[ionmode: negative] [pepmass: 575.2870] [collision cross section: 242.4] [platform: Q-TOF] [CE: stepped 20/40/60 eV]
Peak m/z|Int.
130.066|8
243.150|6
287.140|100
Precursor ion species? [2M-H]-. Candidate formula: C16H20N2O3. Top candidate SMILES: CCCC(C)(NC(=O)c1cn(C)c2ccccc12)C(=O)O.
